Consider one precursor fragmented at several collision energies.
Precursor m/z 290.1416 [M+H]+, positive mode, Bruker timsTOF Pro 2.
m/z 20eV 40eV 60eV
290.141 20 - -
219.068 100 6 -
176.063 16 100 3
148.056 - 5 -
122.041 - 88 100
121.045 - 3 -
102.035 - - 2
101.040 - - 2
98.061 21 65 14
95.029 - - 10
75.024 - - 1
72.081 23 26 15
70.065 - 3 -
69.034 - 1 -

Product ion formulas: 219.068 C10H8FN4O+; 176.063 C9H7FN3+; 98.061 C5H8NO+; 95.029 C6H4F+; 72.081 C4H10N+. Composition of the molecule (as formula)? C14H16FN5O. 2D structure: O=C(NCc1nc(-c2ccc(F)cc2)n[nH]1)N1CCCC1.
